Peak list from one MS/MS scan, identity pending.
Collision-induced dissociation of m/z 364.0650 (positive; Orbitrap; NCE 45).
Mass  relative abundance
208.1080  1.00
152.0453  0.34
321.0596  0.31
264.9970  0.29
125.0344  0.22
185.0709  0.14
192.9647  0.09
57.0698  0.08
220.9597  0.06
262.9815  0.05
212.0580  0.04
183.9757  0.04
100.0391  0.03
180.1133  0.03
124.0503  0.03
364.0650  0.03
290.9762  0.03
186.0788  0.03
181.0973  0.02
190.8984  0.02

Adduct [M+H]+ -> M = 364.0650 - 1.0073 = 363.0577 Da
Elemental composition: C16H18BrN3O2, -1.4 ppm, RDBE 9.
Going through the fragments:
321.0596 C15H18BrN2O+, loss of isocyanic acid (CHNO)
264.9970 C11H10BrN2O+, loss of C5H9NO
208.1080 C10H14N3O2+, loss of C6H5Br
152.0453 C6H6N3O2+, loss of C10H13Br
125.0344 C5H5N2O2+, loss of C11H14BrN
Interpreted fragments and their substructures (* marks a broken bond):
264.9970 *CC1=C(*)C(c2ccc(Br)cc2)NC(=O)N1
208.1080 *C1NC(=O)NC2=C1C(=O)N(CC(C)C)C2
152.0453 *C1NC(=O)NC2=C1C(=O)N(*)C2
Taken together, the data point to CC(C)CN1CC2=C(C1=O)C(c1ccc(Br)cc1)NC(=O)N2 (C16H18BrN3O2).
